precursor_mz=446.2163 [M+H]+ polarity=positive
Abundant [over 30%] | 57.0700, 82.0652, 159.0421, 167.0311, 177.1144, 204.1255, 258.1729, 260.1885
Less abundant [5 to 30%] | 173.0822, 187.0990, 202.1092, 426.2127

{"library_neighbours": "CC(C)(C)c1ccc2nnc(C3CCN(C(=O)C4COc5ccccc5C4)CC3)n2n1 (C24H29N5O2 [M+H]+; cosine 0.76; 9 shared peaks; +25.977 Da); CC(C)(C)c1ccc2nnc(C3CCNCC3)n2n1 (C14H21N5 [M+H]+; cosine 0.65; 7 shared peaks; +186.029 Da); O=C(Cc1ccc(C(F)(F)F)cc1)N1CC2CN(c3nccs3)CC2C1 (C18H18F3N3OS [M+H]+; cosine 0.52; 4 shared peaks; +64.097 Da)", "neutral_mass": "445.2089", "candidate_formulas": "C23H26F3N5O (+0.2 ppm), C23H34F3NS2 (+1.2 ppm), C20H36ClN5S2 (-2.3 ppm), C19H33FN5O2PS (+3.1 ppm), C12H28F5N7O5 (+4.1 ppm); 64 CHNOPSFCl formulas within 5 ppm", "formula": "C23H26F3N5O", "smiles": "c12ccc(C(C)(C)C)nn1c(C1CCN(C(=O)Cc3cccc(C(F)(F)F)c3)CC1)nn2", "instrument": "Orbitrap ID-X", "collision_energy": "NCE 60%"}
